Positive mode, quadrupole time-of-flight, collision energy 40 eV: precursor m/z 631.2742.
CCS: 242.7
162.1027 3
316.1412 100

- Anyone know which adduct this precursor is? [2M+H]+
- Which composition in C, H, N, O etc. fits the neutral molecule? C15H17N5O3
- What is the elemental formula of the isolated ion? C30H35N10O6+
- Rings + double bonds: 10
- Molecular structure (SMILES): NC(=O)c1ccc(C(=O)NCc2nnc(C3CC3)n2C2CC2)o1
